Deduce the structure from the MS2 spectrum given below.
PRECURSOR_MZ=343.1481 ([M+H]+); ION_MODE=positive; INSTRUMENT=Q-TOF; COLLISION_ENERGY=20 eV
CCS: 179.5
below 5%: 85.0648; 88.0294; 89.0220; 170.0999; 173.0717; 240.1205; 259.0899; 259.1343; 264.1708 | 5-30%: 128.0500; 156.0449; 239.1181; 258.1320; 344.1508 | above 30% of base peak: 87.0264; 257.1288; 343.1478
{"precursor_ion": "C19H23N2O2S+", "fragments": "259.0899 C14H15N2OS+; 257.1288 C15H17N2O2+; 239.1181 C15H15N2O+; 170.0999 C9H16NS+; 156.0449 C10H6NO+; 128.0500 C9H6N+; 87.0264 C4H7S+", "formula": "C19H22N2O2S", "rdbe": "10", "groups": "amide; thioether; benzene ring; pyridine", "smiles": "O=C(c1nccc2ccccc12)N(CC1CCCO1)C1CCSC1"}
